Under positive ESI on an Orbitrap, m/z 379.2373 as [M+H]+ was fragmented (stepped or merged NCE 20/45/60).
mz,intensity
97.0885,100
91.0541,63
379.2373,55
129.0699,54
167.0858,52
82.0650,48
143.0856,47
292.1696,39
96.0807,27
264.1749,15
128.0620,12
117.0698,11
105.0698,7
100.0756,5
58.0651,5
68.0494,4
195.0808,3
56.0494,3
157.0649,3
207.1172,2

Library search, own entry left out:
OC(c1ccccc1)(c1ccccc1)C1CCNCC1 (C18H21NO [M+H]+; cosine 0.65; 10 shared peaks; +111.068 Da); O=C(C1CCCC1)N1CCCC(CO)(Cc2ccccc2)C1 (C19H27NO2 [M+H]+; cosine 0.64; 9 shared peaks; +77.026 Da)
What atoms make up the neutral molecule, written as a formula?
C24H30N2O2
Precursor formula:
C24H31N2O2+
Double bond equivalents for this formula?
11
Enter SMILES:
CCN1CC(CCN2CCOCC2)C(c2ccccc2)(c2ccccc2)C1=O
Compound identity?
doxapram
